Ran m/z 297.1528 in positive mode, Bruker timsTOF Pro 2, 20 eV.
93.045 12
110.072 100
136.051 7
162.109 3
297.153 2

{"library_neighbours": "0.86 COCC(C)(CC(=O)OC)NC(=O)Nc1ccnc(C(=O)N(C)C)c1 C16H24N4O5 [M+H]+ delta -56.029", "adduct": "[M+H]+", "neutral_mass": "296.1449", "formula": "C14H18F2N4O", "smiles": "O=C(NCc1cnccn1)NC1CCC2(CC1)CC2(F)F"}
